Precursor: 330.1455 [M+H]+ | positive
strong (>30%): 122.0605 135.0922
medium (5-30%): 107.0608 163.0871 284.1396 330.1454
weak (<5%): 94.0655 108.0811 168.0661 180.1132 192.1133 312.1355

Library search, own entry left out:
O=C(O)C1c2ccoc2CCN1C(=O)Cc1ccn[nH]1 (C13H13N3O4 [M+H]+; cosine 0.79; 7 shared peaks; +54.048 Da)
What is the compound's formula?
C17H19N3O4
Molecular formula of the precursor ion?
C17H20N3O4+
Fragment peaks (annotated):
163.0871 C9H11N2O+; 135.0922 C8H11N2+; 122.0605 C7H8NO+
Inferred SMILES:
c12[nH]nc(CC(=O)N3CCc4occc4C3C(=O)O)c1CCCC2
Instrument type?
Bruker timsTOF Pro 2
CE:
20/40/60 eV combined
CCS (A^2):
180.1
